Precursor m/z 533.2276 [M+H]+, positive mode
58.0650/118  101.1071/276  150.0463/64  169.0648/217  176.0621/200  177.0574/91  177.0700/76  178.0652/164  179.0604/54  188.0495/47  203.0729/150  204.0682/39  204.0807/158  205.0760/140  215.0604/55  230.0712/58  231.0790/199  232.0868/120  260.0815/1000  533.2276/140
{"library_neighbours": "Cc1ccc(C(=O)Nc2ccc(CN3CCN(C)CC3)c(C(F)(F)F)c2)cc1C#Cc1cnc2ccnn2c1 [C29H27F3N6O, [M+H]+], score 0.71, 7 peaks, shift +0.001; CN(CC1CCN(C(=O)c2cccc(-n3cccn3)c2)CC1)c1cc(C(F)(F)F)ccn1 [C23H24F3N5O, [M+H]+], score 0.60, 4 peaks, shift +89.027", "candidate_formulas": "C22H36N4O9S (0.0 ppm), C16H34F6N8OS2 (+0.4 ppm), C29H27F3N6O (+0.9 ppm); 202 CHNOPSFCl formulas within 5 ppm", "formula": "C29H27F3N6O", "fragments": "260.0815 C16H10N3O+, 232.0868 C15H10N3+, 101.1071 C5H13N2+", "smiles": "c1cc(NC(=O)c2ccc(C)c(C#Cc3cnc4[nH]ncc4c3)c2)cc(C(F)(F)F)c1CN1CCN(C)CC1", "instrument": "Orbitrap ID-X, MSn scans merged into one pseudo-MS2", "collision_energy": "NCE 15/20/30/40/60 merged"}
